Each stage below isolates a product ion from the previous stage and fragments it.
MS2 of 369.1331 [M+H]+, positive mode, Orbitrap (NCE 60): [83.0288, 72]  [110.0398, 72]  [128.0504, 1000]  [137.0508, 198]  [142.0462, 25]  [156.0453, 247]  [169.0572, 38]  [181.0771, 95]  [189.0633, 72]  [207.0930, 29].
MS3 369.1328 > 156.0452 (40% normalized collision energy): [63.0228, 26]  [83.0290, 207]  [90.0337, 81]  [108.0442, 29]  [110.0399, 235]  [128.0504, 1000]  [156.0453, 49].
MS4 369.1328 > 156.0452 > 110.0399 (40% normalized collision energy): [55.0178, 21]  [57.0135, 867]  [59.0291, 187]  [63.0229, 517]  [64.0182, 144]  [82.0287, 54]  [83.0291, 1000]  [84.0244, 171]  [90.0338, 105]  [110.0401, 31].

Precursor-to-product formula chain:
C17H17F4N4O+ -(C7H11F4N3)-> C10H6NO+
1. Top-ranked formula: C17H16F4N4O
2. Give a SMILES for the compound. Cc1cnc(C(=O)N2CCN(c3ccc(C(F)(F)F)cn3)CC2)c(F)c1
